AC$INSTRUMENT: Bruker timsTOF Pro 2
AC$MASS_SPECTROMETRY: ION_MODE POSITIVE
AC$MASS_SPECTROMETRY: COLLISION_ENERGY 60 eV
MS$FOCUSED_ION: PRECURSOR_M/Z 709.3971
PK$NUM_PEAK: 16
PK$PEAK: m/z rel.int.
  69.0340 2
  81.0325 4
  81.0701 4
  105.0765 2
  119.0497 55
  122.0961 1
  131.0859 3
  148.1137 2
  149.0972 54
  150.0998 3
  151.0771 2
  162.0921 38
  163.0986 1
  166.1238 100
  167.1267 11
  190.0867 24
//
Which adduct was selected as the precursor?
[2M+H]+
Uncharged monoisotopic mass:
354.1943
Precursor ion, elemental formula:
C42H53N4O6+
Which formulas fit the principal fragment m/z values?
190.0867 C11H12NO2+; 166.1238 C10H16NO+; 162.0921 C10H12NO+; 149.0972 C10H13O+; 119.0497 C8H7O+
Looking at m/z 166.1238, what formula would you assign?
C10H16NO+
Formula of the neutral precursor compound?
C21H26N2O3
Number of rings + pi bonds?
10
What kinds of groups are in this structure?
amide; benzene ring; piperidine; furan
Substance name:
N-{1-[2-(furan-2-yl)-4-methylpiperidin-1-yl]-1-oxopropan-2-yl}-3-methylbenzamide
Q: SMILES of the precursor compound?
Cc1cccc(C(=O)NC(C)C(=O)N2CCC(C)CC2c2ccco2)c1
